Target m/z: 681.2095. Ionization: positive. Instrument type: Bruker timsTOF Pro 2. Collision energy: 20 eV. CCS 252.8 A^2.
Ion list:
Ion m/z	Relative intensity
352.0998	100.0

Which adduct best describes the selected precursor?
[2M+Na]+
What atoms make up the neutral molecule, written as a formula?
C13H14F3N5O2
From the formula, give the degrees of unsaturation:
8
